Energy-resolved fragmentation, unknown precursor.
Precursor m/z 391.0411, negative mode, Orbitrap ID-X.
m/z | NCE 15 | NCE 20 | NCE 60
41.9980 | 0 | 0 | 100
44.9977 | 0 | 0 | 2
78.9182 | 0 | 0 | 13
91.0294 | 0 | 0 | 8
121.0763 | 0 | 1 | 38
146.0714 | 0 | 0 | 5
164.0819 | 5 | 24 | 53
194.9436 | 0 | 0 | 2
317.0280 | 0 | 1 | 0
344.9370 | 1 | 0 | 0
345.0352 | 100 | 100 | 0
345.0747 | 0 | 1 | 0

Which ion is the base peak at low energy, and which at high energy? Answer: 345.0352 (C15H14BrN4O-) and 41.9980 (CNO-), respectively.
- Precursor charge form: [M+HCOO]-
- Fragment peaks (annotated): 345.0352 C15H14BrN4O-, 164.0819 C8H10N3O-, 121.0763 C7H9N2-, 78.9182 Br-, 41.9980 CNO-
- Assigned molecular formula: C15H15BrN4O
- Proposed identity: N'-(4-bromobenzylidene)-4,5,6,7-tetrahydro-1H-indazole-3-carbohydrazide
- SMILES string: O=C(NN=Cc1ccc(Br)cc1)c1n[nH]c2c1CCCC2
